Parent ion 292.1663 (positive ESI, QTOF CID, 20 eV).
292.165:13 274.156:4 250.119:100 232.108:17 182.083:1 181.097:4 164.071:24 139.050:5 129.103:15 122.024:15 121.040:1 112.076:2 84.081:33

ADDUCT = [M+H]+
NEUTRAL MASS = 291.1583
FORMULA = C15H21N3O3
FRAGMENTS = 250.119 C12H16N3O3+, 232.108 C12H14N3O2+, 181.097 C9H13N2O2+, 164.071 C9H10NO2+, 139.050 C6H7N2O2+, 129.103 C6H13N2O+, 122.024 C6H4NO2+, 84.081 C5H10N+
SMILES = CC(C)Oc1ncccc1C(=O)NC1CCCCNC1=O
